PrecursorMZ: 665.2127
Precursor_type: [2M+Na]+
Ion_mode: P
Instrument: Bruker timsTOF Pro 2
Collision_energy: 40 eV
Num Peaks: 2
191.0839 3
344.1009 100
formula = C18H15N3O3
smiles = CNC(=O)c1cccc(C(=O)Nc2cc(-c3ccccc3)on2)c1
